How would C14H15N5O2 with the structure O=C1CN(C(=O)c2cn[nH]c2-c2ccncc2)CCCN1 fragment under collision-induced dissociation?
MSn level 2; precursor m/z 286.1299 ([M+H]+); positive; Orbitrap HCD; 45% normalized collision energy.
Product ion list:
172.0505; 1.00 / 44.0493; 0.17 / 105.0695; 0.08 / 116.0491; 0.07 / 215.0928; 0.06 / 229.1091; 0.04 / 138.0912; 0.04 / 87.0914; 0.03
